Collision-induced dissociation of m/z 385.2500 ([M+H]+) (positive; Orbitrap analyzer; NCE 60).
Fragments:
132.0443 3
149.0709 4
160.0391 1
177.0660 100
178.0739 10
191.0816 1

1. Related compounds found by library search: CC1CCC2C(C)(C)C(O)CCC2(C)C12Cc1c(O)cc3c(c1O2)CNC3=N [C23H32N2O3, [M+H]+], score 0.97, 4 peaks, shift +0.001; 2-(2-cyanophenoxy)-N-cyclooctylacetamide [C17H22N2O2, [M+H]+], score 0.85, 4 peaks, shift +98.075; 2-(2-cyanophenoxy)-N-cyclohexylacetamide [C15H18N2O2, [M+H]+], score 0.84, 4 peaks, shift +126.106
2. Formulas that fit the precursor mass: C20H39ClF2S (-0.5 ppm), C21H37O4P (-0.6 ppm), C23H32F4 (-3.4 ppm), C23H32N2O3 (+3.7 ppm), C19H38ClFO4 (-4.0 ppm); 23 CHNOPSFCl formulas within 5 ppm
3. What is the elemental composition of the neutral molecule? C23H32N2O3
4. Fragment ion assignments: 178.0739 C9H10N2O2+, 177.0660 C9H9N2O2+, 149.0709 C8H9N2O+
5. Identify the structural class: Isoindoles
6. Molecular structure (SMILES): c12c(c(O)cc3c1C(N)=NC3)CC1(O2)C(C)CCC2C(C)(C)C(O)CCC21C
